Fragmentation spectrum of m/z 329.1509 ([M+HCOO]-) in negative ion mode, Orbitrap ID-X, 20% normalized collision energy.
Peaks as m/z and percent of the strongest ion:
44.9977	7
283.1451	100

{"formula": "C17H20N2O2", "fragments": "283.1451 C17H19N2O2-", "groups": "amide; alcohol; benzene ring; pyridine", "smiles": "O=C(NCC1(CO)CCCC1)c1ccnc2ccccc12"}
